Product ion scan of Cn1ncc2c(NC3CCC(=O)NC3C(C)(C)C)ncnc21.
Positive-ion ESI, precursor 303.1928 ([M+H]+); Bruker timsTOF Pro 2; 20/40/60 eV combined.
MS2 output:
Peak m/z: 84.0453 98.0606 133.0515 150.0782 154.1234 188.0940 216.0890 230.1040 286.1671 303.1933
intensity: 0.083 0.060 0.108 0.524 0.050 0.183 0.137 0.027 0.122 1.000
annotation: [C4H6NO+] [C5H8NO+] [C6H5N4+] [C6H8N5+] [C9H16NO+] [C9H10N5+] [C10H10N5O+] [C11H12N5O+] [C15H20N5O+] [C15H23N6O+]
